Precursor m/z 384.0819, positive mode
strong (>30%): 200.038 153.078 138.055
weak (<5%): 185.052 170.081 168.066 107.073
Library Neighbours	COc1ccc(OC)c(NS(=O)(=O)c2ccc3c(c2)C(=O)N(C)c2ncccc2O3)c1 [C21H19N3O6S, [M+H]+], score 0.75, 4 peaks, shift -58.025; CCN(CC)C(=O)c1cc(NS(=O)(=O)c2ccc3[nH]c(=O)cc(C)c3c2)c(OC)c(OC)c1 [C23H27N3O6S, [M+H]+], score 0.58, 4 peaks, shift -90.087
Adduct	[M+H]+
Neutral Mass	383.0751
Candidate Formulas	C27H10FNO (0.0 ppm), C16H15F2N3O4S (-1.3 ppm), C13H22ClN3O4S2 (+1.6 ppm), C8H14ClF4N7O4 (+3.7 ppm), C17H11F2N7S (-4.8 ppm); 84 CHNOPSFCl formulas within 5 ppm
Formula	C16H15F2N3O4S
Class	Benzimidazoles / Sulfinylbenzimidazoles
Groups	methoxy; benzene ring; pyridine; imidazole
Smiles	COc1ccnc(C[S+]([O-])c2nc3ccc(OC(F)F)cc3[nH]2)c1OC
Name	pantoprazole
Instrument	Orbitrap ID-X
Collision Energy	NCE 20
